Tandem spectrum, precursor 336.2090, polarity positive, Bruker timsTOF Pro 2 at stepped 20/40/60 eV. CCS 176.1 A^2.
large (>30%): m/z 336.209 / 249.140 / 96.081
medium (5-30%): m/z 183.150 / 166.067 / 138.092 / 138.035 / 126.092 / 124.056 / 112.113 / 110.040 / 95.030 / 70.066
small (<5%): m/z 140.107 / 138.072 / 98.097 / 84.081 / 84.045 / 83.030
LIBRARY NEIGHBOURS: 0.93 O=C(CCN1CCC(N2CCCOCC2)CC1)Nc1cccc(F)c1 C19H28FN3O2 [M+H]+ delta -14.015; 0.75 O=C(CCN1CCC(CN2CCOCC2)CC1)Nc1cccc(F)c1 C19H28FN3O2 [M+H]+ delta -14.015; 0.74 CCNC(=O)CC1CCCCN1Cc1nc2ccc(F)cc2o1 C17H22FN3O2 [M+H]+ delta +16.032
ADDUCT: [M+H]+
FORMULA: C18H26FN3O2
GROUPS: amide, tertiary amine, benzene ring, piperidine, morpholine, aryl fluoride
SMILES: O=C(CCN1CCC(N2CCOCC2)CC1)Nc1cccc(F)c1
